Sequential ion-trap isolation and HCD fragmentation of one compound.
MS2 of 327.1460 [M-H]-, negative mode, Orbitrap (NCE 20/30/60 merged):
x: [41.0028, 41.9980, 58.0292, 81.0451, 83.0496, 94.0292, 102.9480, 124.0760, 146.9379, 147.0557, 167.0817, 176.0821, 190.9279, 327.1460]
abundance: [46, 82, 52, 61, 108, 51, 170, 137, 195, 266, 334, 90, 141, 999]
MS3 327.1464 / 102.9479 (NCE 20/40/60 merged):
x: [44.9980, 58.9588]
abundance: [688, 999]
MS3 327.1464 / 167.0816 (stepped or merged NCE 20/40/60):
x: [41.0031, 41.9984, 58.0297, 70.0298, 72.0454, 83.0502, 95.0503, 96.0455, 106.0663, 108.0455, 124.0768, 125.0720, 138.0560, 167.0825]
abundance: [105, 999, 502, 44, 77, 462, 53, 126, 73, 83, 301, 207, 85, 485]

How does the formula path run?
C17H19N4O3-, minus C9H8N2O gives C8H11N2O2-
{"formula": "C17H20N4O3", "smiles": "n1ccc(-c2ccc(CNC(=O)CCc3c(C)noc3C)o2)n1C"}
